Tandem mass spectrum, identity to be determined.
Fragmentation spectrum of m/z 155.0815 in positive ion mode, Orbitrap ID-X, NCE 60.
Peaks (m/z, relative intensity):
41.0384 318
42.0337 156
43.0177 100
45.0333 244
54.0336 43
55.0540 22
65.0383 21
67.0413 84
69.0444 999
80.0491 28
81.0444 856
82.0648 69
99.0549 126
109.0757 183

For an [M+H]+ ion, the uncharged species has mass 155.0815 - 1.0073 = 154.0742 Da.
Only C7H10N2O2 fits within 5 ppm (0.0 ppm, RDBE 4).
Proposed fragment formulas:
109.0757 C6H9N2+, loss of formic acid (or H2O + CO) (CH2O2)
81.0444 C4H5N2+, loss of C3H6O2
69.0444 C3H5N2+, loss of C4H6O2
45.0333 C2H5O+, loss of C5H6N2O
41.0384 C3H5+, loss of C4H6N2O2
Substructure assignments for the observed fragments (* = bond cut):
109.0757 *C(CC)n1cccn1
81.0444 *C(*)n1cccn1
69.0444 *n1cccn1
Matched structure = 2-(1H-pyrazol-1-yl)butanoic acid, C7H10N2O2, CCC(C(=O)O)n1cccn1
Heads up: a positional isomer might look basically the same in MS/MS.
